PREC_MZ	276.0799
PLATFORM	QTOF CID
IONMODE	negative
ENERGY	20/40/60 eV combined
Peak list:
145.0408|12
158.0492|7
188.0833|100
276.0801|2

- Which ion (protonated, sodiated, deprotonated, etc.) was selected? [M-H]-
- Top-ranked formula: C13H15N3O2S
- Ring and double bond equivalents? 8
- Report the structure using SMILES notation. CSCC(=O)N(C)Cc1nc2ccccc2c(=O)[nH]1
